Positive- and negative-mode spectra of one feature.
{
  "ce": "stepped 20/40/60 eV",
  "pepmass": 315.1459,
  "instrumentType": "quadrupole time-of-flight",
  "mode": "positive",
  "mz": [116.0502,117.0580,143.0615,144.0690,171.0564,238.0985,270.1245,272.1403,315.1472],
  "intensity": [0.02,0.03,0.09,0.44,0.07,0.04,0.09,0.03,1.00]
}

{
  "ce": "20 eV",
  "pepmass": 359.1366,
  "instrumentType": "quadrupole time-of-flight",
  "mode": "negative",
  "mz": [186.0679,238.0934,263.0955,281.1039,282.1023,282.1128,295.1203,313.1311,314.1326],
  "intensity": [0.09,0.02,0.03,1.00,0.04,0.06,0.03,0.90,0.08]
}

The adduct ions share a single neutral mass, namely 314.1386 from 315.1459 as [M+H]+, 314.1384 from 359.1366 as [M+HCOO]-.
{"formula": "C16H18N4O3", "fragments": "from the [M+HCOO]- precursor, 313.1311 C16H17N4O3-; 295.1203 C16H15N4O2-; 282.1023 C16H14N2O3-; 281.1039 C15H13N4O2-; 186.0679 C10H8N3O-", "smiles": "COC1CC(C(N)=O)N(C(=O)c2ccc(-n3ccnc3)cc2)C1"}
